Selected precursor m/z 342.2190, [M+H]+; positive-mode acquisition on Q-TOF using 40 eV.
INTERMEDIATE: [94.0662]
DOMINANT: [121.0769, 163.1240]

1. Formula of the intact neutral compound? C20H27N3O2
2. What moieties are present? amide; benzene ring; pyrazole
3. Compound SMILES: CCOc1ccc(CC(=O)NC2CCCc3cn(C(C)C)nc32)cc1
